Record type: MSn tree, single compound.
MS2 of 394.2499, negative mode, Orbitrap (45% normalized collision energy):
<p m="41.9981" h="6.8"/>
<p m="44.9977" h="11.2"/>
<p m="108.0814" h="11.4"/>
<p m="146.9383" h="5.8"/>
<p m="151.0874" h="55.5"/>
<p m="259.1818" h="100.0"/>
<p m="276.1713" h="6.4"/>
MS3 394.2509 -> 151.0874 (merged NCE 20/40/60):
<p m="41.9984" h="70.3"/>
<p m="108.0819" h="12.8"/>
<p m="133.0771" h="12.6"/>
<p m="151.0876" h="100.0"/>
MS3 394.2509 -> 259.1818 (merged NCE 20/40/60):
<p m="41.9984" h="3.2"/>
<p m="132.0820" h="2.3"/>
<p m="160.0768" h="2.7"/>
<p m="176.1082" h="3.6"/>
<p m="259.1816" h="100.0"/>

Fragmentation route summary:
C24H32N3O2- -(C16H21NO)-> C8H11N2O-
C24H32N3O2- -(C8H9NO)-> C16H23N2O-
What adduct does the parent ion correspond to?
[M-H]-
What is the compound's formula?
C24H33N3O2
Output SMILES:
CCc1ccc(CNC(=O)CC2CCN(C(=O)c3[nH]c(C)c(C)c3C)CC2)cc1
